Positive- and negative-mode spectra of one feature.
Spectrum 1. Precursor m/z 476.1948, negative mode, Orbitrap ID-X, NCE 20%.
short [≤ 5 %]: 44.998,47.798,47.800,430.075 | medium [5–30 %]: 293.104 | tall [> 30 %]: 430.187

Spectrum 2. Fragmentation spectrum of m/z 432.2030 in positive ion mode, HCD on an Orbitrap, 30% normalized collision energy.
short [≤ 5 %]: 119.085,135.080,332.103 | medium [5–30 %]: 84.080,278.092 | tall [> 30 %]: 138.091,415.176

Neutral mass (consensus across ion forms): 431.1966 from 476.1948 as [M+HCOO]-, 431.1957 from 432.2030 as [M+H]+
Q: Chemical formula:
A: C24H25N5O3
Q: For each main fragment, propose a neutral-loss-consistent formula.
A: from the [M+HCOO]- precursor, 430.187 C24H24N5O3-; 293.104 C16H13N4O2-
Q: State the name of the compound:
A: Btk inhibitor 2
Q: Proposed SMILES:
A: C=CC(=O)N1CCCC(n2nc(-c3ccc(Oc4ccccc4)cc3)c(C(N)=O)c2N)C1
